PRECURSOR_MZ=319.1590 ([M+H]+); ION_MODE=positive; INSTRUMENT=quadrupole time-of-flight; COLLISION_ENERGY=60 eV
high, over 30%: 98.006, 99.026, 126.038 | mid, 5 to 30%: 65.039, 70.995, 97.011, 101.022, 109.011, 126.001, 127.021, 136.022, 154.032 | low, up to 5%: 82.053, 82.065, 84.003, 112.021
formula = C16H22N4OS
smiles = [nH]1ccnc1CC1CCN(C(=O)c2scnc2C(C)C)CC1
